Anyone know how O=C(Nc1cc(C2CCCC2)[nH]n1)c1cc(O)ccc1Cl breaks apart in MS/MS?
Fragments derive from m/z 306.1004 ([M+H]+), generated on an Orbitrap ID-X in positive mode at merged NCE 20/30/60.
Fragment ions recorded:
strong (> 30 %): 154.989
medium (5–30 %): 98.999 110.036 145.005 288.090 306.101
weak (≤ 5 %): 72.984 109.028
